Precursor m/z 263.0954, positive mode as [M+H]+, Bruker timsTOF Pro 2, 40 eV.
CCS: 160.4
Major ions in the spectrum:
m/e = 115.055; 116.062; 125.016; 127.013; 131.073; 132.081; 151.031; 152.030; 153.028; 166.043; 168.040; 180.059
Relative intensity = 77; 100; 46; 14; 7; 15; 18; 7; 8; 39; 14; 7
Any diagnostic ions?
125.016 = chlorobenzyl
Elemental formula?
C14H15ClN2O
DBE:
8
What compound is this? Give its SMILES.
Cc1cc(CNC2(c3ccc(Cl)cc3)CC2)no1
Compound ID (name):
1-(4-chlorophenyl)-N-[(5-methyl-1,2-oxazol-3-yl)methyl]cyclopropan-1-amine
